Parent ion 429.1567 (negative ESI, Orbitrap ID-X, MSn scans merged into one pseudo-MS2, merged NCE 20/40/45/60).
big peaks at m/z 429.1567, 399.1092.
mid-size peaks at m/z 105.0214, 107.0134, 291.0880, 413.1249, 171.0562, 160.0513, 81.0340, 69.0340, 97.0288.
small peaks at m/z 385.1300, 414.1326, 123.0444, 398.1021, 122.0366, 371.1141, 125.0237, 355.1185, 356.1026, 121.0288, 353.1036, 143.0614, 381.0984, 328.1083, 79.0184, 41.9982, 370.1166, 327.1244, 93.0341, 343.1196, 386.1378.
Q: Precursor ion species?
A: [M-H]-
Q: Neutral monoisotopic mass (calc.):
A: 430.1641
Q: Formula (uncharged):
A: C24H22N4O4
Q: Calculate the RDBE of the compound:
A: 16
Q: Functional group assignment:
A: amide, methoxy, benzene ring, pyridine, pyrimidine
Q: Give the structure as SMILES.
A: n1cccc2c(=O)n(-c3ccc(NC(=O)c4ccc(OC)c(OC)c4)c(C)c3)c(C)nc12
